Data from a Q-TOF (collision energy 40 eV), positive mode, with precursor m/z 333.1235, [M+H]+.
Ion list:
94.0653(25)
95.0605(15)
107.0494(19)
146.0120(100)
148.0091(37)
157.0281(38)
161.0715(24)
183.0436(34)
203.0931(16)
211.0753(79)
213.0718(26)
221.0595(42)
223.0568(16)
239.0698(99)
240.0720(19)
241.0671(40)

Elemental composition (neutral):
C15H17ClN6O
Formula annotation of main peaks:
239.0698 C10H12ClN4O+, 221.0595 C10H10ClN4+, 211.0753 C9H12ClN4+, 203.0931 C10H11N4O+, 183.0436 C7H8ClN4+, 161.0715 C9H9N2O+, 157.0281 C5H6ClN4+, 94.0653 C6H8N+
Functional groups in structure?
amide, pyridine, piperidine, pyrimidine, aryl chloride
What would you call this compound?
1-(6-amino-5-chloropyrimidin-4-yl)-N-(pyridin-2-yl)piperidine-3-carboxamide
Output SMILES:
N1(c2ncnc(N)c2Cl)CCCC(C(=O)Nc2ccccn2)C1
